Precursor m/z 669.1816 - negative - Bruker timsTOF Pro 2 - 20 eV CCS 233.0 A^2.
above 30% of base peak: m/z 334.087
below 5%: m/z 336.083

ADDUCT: [2M-H]-
NEUTRAL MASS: 335.0940
FORMULA: C15H17N3O4S
FRAGMENTS: 334.087 C15H16N3O4S-
RDBE: 9
